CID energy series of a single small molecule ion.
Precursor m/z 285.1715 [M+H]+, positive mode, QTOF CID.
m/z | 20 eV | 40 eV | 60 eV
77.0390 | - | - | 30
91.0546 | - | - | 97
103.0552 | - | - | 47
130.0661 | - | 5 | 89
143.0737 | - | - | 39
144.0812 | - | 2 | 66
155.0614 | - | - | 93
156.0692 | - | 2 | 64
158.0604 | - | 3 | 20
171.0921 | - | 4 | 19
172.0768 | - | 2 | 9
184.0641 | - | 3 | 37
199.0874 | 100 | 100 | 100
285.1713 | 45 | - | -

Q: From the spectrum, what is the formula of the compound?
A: C16H20N4O
Q: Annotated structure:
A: Cc1ccccc1-n1ncc(C(=O)NC2CCNC2)c1C
Q: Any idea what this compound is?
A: 5-methyl-1-(2-methylphenyl)-N-(pyrrolidin-3-yl)-1H-pyrazole-4-carboxamide
